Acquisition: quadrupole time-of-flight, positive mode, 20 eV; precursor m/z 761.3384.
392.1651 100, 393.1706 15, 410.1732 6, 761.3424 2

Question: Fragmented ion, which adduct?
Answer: [2M+Na]+
Question: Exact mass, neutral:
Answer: 369.1752
Question: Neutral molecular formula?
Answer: C19H25F2NO4
